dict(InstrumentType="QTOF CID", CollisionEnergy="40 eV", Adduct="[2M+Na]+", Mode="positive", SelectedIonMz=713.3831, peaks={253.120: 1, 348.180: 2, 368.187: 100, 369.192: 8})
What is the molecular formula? C18H24FN5O
